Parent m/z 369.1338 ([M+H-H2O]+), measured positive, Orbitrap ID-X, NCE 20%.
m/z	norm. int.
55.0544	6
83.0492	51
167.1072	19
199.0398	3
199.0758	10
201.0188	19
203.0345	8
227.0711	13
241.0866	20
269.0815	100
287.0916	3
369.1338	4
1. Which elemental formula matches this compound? C21H22O7
2. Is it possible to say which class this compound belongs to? Furanocoumarins
3. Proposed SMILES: CC=C(C)C(=O)OC(COc1c2occc2cc2ccc(=O)oc12)C(C)(C)O
4. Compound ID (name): Tomasin
